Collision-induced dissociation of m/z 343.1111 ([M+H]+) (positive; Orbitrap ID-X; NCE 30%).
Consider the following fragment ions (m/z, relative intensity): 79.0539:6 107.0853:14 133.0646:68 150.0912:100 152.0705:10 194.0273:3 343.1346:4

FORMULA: C18H18N2O3S
PRECURSOR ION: C18H19N2O3S+
FRAGMENTS: 194.0273 C9H8NO2S+; 152.0705 C8H10NO2+; 150.0912 C9H12NO+; 133.0646 C9H9O+; 107.0853 C8H11+; 79.0539 C6H7+
SMILES: CCc1ccc(C(=O)NC(=S)Nc2ccc3c(c2)OCCO3)cc1
